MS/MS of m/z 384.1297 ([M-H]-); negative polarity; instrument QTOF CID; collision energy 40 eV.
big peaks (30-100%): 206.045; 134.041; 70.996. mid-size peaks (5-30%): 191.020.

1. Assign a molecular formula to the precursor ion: C19H19FN5OS-
2. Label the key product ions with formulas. 206.045 C11H9FNS-, 191.020 C10H6FNS-
3. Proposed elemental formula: C19H20FN5OS
4. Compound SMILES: Cc1nc(Cc2ccc(F)cc2)sc1C(=O)NCc1ccnc(N(C)C)n1
5. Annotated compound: N-{[2-(dimethylamino)pyrimidin-4-yl]methyl}-2-[(4-fluorophenyl)methyl]-4-methyl-1,3-thiazole-5-carboxamide
